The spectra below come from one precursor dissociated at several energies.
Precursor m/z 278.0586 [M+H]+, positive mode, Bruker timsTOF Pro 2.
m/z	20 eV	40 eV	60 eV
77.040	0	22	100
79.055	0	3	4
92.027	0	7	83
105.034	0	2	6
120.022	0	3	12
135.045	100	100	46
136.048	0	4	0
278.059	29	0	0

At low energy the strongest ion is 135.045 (C8H7O2+), but at high energy 77.040 (C6H5+) outgrows it.
- Main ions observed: 135.045 C8H7O2+; 77.040 C6H5+
- Anyone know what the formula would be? C14H12ClNO3
- Can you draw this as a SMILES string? COc1ccccc1C(=O)Nc1ccc(O)c(Cl)c1
